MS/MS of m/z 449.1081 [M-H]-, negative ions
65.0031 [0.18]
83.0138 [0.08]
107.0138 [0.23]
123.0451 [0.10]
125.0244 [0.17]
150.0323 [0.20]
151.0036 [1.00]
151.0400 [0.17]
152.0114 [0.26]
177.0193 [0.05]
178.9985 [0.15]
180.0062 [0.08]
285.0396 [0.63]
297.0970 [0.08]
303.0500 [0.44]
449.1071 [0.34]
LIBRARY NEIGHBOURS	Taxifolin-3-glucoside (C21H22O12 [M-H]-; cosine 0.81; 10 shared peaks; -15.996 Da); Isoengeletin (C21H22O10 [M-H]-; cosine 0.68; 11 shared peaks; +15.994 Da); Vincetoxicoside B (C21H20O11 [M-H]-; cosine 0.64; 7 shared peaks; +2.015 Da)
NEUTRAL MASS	450.1162
CANDIDATE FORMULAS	C9H21F6N8O2PS (+0.8 ppm), C21H22O11 (-1.9 ppm), C23H25ClFO4P (-2.1 ppm), C10H23F4N4O9P (+3.3 ppm), C11H16F6N10OS (+4.5 ppm); 168 CHNOPSFCl formulas within 5 ppm
FORMULA	C21H22O11
FRAGMENTS	303.0500 C15H11O7-; 285.0396 C15H9O6-; 152.0114 C7H4O4-; 151.0036 C7H3O4-; 107.0138 C6H3O2-
CLASS	Flavonoid glycosides
NP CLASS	Shikimates and Phenylpropanoids; Flavonoids
GROUPS	ketone, phenol, alcohol, glycoside, benzene ring
SMILES	C1(OC2C(=O)c3c(O)cc(O)cc3OC2c2ccc(O)c(O)c2)OC(C)C(O)C(O)C1O
NAME	Astilbin
REPORTED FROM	Smilax glabra, Vitis vinifera and 20 more
INSTRUMENT	Orbitrap ID-X
COLLISION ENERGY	stepped or merged NCE 20/30/60
